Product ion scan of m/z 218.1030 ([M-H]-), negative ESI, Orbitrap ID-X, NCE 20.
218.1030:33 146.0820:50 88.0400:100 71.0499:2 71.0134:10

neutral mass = 219.1107
candidate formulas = C9H17NO5 (-1.8 ppm), C5H13F4N5 (-2.0 ppm), C10H18FNOS (+4.4 ppm)
formula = C9H17NO5
precursor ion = C9H16NO5-
fragments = 146.0820 C6H12NO3-; 88.0400 C3H6NO2-; 71.0134 C3H3O2-
class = Organic oxygen compounds > Organooxygen compounds > Alcohols and polyols
np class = Amino acids and Peptides; Small peptides
smiles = CC(C)(CO)C(O)C(=O)NCCC(=O)O
name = pantothenic acid
reported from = Caenorhabditis elegans
